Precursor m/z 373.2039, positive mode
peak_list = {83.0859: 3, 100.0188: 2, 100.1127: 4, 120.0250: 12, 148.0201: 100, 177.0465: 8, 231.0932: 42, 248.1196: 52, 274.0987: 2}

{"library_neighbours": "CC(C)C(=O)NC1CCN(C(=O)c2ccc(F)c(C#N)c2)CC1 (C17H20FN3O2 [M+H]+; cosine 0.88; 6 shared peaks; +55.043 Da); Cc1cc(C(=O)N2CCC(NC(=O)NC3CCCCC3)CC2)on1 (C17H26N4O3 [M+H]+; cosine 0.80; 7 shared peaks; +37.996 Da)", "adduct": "[M+H]+", "formula": "C20H25FN4O2", "fragments": "248.1196 C13H15FN3O+; 231.0932 C13H12FN2O+; 177.0465 C9H6FN2O+; 148.0201 C8H3FNO+; 120.0250 C7H3FN+", "rdbe": "10", "smiles": "C(=O)(c1ccc(F)c(C#N)c1)N1CCC(NC(=O)NC2CCCCC2)CC1", "name": "3-[1-(3-cyano-4-fluorobenzoyl)piperidin-4-yl]-1-cyclohexylurea", "instrument": "Bruker timsTOF Pro 2", "collision_energy": "20/40/60 eV combined", "ccs": "191.6"}
